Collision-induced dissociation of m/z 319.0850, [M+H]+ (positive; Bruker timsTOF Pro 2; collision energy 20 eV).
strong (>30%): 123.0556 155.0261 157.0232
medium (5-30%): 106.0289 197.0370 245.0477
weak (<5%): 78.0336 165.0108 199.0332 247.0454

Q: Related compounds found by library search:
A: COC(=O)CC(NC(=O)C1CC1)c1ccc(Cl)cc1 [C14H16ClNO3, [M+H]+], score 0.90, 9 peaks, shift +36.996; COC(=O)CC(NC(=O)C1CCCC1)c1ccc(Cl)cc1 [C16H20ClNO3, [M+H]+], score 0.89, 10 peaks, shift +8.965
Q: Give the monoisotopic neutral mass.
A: 318.0771
Q: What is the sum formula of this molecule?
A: C16H15ClN2O3
Q: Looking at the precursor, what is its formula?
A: C16H16ClN2O3+
Q: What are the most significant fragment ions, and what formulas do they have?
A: 155.0261 C8H8ClO+; 123.0556 C6H7N2O+; 106.0289 C6H4NO+
Q: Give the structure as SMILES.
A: COC(=O)CC(NC(=O)c1ccccn1)c1ccc(Cl)cc1
